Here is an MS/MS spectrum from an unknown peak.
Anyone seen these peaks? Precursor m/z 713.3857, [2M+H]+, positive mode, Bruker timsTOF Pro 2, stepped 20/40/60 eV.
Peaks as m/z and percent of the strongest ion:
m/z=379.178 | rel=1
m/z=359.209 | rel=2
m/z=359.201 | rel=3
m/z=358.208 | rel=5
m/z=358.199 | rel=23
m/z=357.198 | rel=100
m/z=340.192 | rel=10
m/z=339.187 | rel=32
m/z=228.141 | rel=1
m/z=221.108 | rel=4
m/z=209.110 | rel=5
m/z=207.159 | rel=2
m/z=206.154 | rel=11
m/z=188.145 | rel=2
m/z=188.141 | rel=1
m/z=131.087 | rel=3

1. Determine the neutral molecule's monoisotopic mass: 356.1900
2. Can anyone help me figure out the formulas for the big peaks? 221.108 C12H14FN2O+, 206.154 C13H20NO+
3. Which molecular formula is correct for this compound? C21H25FN2O2
4. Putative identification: 1-(2-fluorophenyl)-3-[(2-hydroxy-4-phenylbutyl)(methyl)amino]pyrrolidin-2-one
5. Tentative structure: CN(CC(O)CCc1ccccc1)C1CCN(c2ccccc2F)C1=O
